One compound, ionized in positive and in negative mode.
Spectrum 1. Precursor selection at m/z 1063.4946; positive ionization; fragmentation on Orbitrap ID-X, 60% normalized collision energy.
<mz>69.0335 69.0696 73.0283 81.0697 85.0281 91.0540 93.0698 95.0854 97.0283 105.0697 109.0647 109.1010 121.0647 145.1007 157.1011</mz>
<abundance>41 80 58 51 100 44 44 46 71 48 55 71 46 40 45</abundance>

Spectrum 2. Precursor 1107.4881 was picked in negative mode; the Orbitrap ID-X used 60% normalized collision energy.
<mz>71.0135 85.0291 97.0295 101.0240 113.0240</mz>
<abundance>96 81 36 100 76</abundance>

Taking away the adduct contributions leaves 1062.4873 from 1063.4946 as [M+H]+; 1062.4899 from 1107.4881 as [M+HCOO]-.
Based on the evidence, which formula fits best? C50H78O24. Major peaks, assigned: from the [M+H]+ precursor, 109.1010 C8H13+; 97.0283 C5H5O2+; 85.0281 C4H5O2+; 73.0283 C3H5O2+; 69.0696 C5H9+. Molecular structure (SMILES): CC1CCC2(OC1)OC1CC3C4CCC5CC(OC6OC(CO)C(OC7OC(CO)C(O)C(OC8OCC(O)C(O)C8O)C7OC7OC(CO)C(O)C(O)C7O)C(O)C6O)C(O)CC5(C)C4=CC(=O)C3(C)C1C2C.
